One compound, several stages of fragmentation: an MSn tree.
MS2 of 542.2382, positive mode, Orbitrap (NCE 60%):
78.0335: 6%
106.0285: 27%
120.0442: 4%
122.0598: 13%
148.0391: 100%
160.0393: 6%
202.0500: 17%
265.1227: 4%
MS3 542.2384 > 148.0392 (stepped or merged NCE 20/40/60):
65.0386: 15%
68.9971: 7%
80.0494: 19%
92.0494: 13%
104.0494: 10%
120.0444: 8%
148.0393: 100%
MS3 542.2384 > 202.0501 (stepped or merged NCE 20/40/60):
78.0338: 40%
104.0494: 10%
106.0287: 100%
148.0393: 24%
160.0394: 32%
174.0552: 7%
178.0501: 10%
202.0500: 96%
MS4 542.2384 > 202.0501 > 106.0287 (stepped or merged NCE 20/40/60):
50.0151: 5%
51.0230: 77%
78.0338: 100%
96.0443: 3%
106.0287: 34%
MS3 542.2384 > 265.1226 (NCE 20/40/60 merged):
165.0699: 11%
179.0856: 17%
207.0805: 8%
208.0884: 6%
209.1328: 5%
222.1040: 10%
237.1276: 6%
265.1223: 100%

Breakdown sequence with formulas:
C29H36NO9+ -(C18H28O6)-> C11H8NO3+
1. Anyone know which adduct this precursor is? [M+H]+
2. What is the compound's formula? C29H35NO9
3. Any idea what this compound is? 7-deacetylpyripyropene A
4. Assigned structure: CC(=O)OCC1(C)C(OC(C)=O)CCC2(C)C1CC(O)C1(C)Oc3cc(-c4cccnc4)oc(=O)c3C(O)C21
